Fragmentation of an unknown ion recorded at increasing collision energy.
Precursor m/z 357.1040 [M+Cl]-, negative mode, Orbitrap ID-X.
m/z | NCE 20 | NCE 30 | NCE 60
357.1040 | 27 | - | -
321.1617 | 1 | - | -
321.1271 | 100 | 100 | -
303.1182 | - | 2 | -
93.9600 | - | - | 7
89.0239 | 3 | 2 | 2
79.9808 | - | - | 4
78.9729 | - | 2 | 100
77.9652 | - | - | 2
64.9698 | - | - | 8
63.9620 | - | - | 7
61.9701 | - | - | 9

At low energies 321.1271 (C16H21N2O3S-) dominates the spectrum; 78.9729 (HNO2S-) does so at high energies.
{"fragments": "321.1271 C16H21N2O3S-, 78.9729 HNO2S-", "formula": "C16H22N2O3S", "smiles": "NS(=O)(=O)Cc1cccc(C(=O)NC2CC23CCCCC3)c1"}
